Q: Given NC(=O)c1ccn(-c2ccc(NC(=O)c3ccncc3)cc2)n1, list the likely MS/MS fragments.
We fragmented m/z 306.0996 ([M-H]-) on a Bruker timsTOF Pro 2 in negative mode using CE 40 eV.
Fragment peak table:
78.035 49 C5H4N-
133.041 17
157.041 73
157.064 20
184.051 100 C10H6N3O-
227.058 11 C11H7N4O2-
262.085 8 C15H10N4O-
263.093 15 C15H11N4O-
CCS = 177.6
